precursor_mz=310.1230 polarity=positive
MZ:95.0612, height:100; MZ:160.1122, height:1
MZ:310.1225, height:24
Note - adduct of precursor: [M+H]+. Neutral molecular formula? C14H19N3O3S. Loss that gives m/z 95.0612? C9H13NO3S. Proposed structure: c1(C)cc(OC)ccc1S(=O)(=O)N(C)Cc1nccn1C. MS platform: Bruker timsTOF Pro 2. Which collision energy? 20 eV. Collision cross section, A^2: 170.2.
